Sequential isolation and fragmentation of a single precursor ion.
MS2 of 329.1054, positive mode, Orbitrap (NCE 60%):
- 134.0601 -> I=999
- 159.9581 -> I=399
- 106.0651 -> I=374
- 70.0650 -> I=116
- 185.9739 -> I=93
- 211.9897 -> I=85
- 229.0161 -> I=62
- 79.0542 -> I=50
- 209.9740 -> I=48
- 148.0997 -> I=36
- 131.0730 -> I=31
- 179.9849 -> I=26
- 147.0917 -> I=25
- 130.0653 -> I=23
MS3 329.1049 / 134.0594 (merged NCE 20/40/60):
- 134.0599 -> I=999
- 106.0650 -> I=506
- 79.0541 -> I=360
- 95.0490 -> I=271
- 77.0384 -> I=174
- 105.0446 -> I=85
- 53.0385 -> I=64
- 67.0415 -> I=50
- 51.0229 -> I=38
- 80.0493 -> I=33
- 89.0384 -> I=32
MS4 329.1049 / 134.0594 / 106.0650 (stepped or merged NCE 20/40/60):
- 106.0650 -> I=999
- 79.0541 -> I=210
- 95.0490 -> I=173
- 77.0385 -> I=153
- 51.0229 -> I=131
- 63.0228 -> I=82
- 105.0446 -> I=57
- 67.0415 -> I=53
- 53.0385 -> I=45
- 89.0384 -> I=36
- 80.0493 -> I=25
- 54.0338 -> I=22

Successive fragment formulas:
C18H18ClN2O2+, minus C10H10ClNO gives C8H8NO+, minus CO gives C7H8N+
Q: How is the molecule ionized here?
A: [M+H]+
Q: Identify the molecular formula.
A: C18H17ClN2O2
Q: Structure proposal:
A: Cc1cc(N)ccc1C(=O)N1CCCC(=O)c2cc(Cl)ccc21
